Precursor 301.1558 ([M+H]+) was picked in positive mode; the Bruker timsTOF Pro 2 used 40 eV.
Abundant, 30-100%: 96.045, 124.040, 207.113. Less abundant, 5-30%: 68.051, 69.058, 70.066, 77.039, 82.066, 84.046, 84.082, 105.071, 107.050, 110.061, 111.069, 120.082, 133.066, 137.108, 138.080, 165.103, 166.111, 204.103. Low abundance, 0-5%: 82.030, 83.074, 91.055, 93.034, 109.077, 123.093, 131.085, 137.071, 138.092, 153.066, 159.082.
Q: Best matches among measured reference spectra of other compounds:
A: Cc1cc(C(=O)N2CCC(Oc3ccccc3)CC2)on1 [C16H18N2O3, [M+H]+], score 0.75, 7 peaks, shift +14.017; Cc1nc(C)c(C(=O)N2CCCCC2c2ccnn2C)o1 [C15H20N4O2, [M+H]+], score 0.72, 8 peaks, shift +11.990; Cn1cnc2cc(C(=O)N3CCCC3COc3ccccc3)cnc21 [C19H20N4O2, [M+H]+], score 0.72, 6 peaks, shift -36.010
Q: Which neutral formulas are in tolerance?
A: C10H20N8OS (+1.5 ppm), C17H20N2O3 (+3.8 ppm), C15H22F2N2S (+4.5 ppm), C9H25ClN6OS (-4.6 ppm), C12H21ClN6O (+6.6 ppm); 32 CHNOPSFCl formulas within 10 ppm
Q: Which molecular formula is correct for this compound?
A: C17H20N2O3
Q: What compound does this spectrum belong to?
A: 2,4-dimethyl-5-[(2S)-2-(phenoxymethyl)pyrrolidine-1-carbonyl]-1,3-oxazole
Q: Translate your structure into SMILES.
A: Cc1nc(C)c(C(=O)N2CCCC2COc2ccccc2)o1
